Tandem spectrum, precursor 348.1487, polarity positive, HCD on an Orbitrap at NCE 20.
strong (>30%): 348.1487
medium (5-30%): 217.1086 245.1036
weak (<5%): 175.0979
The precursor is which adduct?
[M+H]+
What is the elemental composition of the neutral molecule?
C16H21N5O2S
Unsaturation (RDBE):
9
Detected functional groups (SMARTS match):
amide; thioether; morpholine; pyrazole
Which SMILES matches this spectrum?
Cc1cc2c(N3CCOC(C(=O)N4CCSCC4)C3)nccn2n1
